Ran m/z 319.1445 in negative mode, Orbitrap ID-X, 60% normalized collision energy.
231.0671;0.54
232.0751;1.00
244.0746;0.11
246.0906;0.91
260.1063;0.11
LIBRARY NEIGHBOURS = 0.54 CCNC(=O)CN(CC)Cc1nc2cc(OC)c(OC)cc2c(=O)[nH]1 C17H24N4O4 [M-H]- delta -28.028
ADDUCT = [M-H]-
FORMULA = C20H20N2O2
PRECURSOR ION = C20H19N2O2-
FRAGMENTS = 260.1063 C18H14NO-, 246.0906 C17H12NO-, 244.0746 C17H10NO-, 232.0751 C16H10NO-, 231.0671 C16H9NO-
GROUPS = lactam; methoxy; benzene ring; indole
SMILES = COc1cccc(-c2[nH]c3ccccc3c2C2CCC(=O)N2C)c1
